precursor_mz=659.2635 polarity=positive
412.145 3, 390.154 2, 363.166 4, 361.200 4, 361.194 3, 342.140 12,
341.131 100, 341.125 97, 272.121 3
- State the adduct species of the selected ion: [2M+Na]+
- Provide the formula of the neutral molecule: C17H19FN2O3
- Rings/DBs: 9
- Instrument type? Bruker timsTOF Pro 2
- Collision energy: 20 eV
- Collision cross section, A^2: 249.9
